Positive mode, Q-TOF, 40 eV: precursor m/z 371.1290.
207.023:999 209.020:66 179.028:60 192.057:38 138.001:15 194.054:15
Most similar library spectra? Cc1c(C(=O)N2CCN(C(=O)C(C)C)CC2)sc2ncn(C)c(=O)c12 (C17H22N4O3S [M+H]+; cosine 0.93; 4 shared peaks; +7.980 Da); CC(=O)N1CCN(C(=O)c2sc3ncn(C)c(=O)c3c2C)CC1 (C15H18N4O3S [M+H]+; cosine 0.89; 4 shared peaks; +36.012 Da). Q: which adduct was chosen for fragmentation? [M+H]+. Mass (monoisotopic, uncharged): 370.1212. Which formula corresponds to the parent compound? C17H18N6O2S. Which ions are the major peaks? 207.023 C9H7N2O2S+; 192.057 C9H10N3S+; 179.028 C8H7N2OS+. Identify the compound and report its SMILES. Cc1c(C(=O)N2CCN(c3cnccn3)CC2)sc2ncn(C)c(=O)c12. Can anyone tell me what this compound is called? 3,5-dimethyl-6-[4-(pyrazin-2-yl)piperazine-1-carbonyl]-3H,4H-thieno[2,3-d]pyrimidin-4-one.
